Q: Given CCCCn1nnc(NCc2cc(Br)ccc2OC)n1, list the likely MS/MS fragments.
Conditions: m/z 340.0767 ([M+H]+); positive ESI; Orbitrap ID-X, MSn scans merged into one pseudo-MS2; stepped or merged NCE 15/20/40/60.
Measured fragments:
63.0229 (157), 89.0385 (636), 90.0463 (997), 92.0619 (156), 168.9647 (712), 170.9804 (120), 196.9709 (170), 198.9753 (999)
